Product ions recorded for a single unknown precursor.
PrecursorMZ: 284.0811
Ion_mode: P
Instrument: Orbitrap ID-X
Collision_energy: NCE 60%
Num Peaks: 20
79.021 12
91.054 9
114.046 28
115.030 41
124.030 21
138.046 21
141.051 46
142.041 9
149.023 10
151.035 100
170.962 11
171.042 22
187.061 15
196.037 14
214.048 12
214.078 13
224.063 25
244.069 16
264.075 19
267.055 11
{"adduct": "[M+H-H2O]+", "formula": "C13H11F4N3O", "groups": "alcohol; benzene ring; pyrimidine; trifluoromethyl; aryl fluoride", "smiles": "OC(CNc1ncc(F)cn1)c1ccc(C(F)(F)F)cc1"}
